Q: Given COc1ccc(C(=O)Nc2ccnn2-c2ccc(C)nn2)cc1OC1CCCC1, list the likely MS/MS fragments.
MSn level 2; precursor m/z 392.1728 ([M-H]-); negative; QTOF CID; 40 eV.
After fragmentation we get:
200.0572:55 238.0792:33 252.0893:39 268.1115:44 308.0794:999 309.0918:26 322.0954:400 322.1075:60 322.1198:54 392.1684:48
Ion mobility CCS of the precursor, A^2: 200.5
